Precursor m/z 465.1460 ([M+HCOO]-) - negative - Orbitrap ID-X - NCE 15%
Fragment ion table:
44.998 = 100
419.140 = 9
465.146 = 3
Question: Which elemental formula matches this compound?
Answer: C19H24N4O5S
Question: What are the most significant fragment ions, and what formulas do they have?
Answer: 419.140 C19H23N4O5S-; 44.998 CHO2-
Question: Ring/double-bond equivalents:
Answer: 10
Question: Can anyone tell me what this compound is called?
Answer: N-[(2H-1,3-BENZODIOXOL-5-YL)METHYL]-1-[(1-ETHYL-1H-IMIDAZOL-4-YL)SULFONYL]PIPERIDINE-4-CARBOXAMIDE
Question: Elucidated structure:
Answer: CCn1cnc(S(=O)(=O)N2CCC(C(=O)NCc3ccc4c(c3)OCO4)CC2)c1
